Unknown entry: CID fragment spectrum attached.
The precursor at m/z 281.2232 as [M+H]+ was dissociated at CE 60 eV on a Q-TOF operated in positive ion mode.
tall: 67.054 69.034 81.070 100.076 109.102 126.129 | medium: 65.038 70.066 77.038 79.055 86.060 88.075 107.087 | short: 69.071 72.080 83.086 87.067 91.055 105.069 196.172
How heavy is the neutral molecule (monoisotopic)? 280.2151
Parent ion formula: C16H29N2O2+
MS2 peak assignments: 109.102 C8H13+, 100.076 C5H10NO+, 81.070 C6H9+, 69.034 C4H5O+, 67.054 C5H7+
Fragment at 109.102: C8H13+
What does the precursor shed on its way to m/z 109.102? C8H16N2O2
Diagnostic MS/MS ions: 100.076 = methylene-morpholinium
Which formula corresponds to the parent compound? C16H28N2O2
What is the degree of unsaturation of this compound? 4
functional_groups: amide; tertiary amine; morpholine
Predicted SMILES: O=C(NCC1(CN2CCOCC2)CCCCC1)C1CC1
